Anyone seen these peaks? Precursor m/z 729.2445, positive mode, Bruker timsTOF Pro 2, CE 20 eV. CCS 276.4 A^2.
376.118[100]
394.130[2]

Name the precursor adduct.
[2M+Na]+
Formula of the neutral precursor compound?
C18H16FN5O2
Label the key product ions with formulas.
376.118 C18H16FN5NaO2+
